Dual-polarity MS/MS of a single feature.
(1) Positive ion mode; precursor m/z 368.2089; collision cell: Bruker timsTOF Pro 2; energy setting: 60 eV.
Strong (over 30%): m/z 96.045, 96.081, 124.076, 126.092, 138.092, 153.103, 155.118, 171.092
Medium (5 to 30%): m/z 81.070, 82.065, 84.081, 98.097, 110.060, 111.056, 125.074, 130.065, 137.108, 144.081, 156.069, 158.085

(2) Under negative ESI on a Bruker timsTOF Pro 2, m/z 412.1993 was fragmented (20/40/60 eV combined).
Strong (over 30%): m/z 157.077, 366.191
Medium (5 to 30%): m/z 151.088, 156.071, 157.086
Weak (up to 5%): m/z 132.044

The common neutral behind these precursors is 367.2016 from 368.2089 as [M+H]+, 367.2011 from 412.1993 as [M+HCOO]-.
Which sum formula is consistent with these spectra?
C20H25N5O2
Key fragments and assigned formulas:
from the [M+HCOO]- precursor, 366.191 C20H24N5O2-; 157.077 C10H9N2-; 151.088 C8H11N2O-; 132.044 C8H6NO-
Structure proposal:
CN1CC2C(CCCN2C(=O)NCCc2ccc(-n3cccn3)cc2)C1=O
